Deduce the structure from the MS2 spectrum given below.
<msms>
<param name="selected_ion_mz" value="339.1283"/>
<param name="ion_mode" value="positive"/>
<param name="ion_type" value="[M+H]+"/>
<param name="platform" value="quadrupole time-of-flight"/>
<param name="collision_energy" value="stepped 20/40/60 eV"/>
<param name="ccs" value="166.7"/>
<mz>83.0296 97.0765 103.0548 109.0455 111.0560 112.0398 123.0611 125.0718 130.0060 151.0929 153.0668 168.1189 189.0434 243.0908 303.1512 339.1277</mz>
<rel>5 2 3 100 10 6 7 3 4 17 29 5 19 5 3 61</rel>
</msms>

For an [M+H]+ ion, the uncharged species has mass 339.1283 - 1.0073 = 338.1210 Da.
Taking C17H20ClFN2O2 from the 71 candidates at 10 ppm (+3.8 ppm error, RDBE 8).
Fragment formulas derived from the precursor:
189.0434 C7H10ClN2O2+, loss of C10H11F
168.1189 C10H15FN+, loss of C7H6ClNO2
151.0929 C10H12F+, loss of C7H9ClN2O2
123.0611 C8H8F+, loss of C9H13ClN2O2
109.0455 C7H6F+, loss of C10H15ClN2O2; fluorobenzyl
Assigned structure Cc1noc(Cl)c1CCC(=O)NCC(C)(C)c1ccc(F)cc1; molecular formula C17H20ClFN2O2.
